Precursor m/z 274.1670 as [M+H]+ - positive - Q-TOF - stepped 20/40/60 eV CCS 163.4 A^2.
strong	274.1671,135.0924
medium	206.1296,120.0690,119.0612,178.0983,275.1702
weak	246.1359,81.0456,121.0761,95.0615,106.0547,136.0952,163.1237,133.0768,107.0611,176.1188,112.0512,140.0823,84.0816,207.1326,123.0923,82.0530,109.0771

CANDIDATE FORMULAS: C6H21ClFN9 (+1.7 ppm), C14H19N5O (+2.8 ppm), C12H24N3O2P (-3.3 ppm), C13H24ClN3O (-3.9 ppm), C13H23NO5 (+7.7 ppm); 10 CHNOPSFCl formulas within 10 ppm
FORMULA: C14H19N5O
FRAGMENTS: 206.1296 C11H16N3O+, 135.0924 C8H11N2+, 120.0690 C7H8N2+
SMILES: CCOc1cc(N2CCCC(c3ncc[nH]3)C2)ncn1
